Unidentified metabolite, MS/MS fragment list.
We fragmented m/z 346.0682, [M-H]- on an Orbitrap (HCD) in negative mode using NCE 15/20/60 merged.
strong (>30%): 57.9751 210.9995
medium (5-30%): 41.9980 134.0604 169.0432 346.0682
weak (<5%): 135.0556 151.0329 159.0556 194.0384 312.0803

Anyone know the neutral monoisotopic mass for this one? 347.0762. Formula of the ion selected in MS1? C16H16N3O2S2-. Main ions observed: 210.9995 C8H7N2OS2-, 169.0432 C7H9N2OS-, 57.9751 CNS-. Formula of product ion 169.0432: C7H9N2OS-. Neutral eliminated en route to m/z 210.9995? C8H9NO. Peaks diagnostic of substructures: 41.9980 = cyanate. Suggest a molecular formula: C16H17N3O2S2. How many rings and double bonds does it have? 10. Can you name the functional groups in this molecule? amide, aniline nitrogen, benzene ring, thiophene. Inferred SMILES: c1(C(N)=O)c(NC(=S)NC(=O)c2ccccc2C)sc(C)c1C.
